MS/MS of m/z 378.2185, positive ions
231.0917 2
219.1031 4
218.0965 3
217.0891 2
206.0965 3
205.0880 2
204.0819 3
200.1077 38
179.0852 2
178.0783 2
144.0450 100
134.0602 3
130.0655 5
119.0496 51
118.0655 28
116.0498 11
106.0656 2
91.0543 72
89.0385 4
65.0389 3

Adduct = [M+H]+
Formula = C23H27N3O2
Fragments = 200.1077 C13H14NO+; 144.0450 C9H6NO+; 130.0655 C9H8N+; 119.0496 C8H7O+; 118.0655 C8H8N+; 116.0498 C8H6N+; 91.0543 C7H7+; 89.0385 C7H5+
Smiles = CCNC(=O)c1cccc(CNC(=O)c2cn(CC(C)C)c3ccccc23)c1
Instrument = Bruker timsTOF Pro 2
Collision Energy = 60 eV
Ccs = 200.6
